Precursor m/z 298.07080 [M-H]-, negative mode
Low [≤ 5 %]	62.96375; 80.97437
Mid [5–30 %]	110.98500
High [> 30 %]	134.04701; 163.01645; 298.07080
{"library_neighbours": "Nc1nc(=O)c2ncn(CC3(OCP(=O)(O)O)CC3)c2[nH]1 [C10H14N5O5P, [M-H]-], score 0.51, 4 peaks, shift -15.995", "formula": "C10H14N5O4P", "class": "Imidazopyrimidines / Purines and purine derivatives", "smiles": "Nc1ncc2ncn(CC3(OCP(=O)(O)O)CC3)c2n1", "name": "Besifovir", "instrument": "Orbitrap ID-X", "collision_energy": "NCE 30%"}
